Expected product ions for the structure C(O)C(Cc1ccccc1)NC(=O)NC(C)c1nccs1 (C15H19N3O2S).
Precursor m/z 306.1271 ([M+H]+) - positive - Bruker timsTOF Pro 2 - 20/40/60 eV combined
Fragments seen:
tall, over 30%	112.0219, 129.0484
medium, 5 to 30%	86.0065, 91.0548, 117.0702, 152.1073, 155.0276
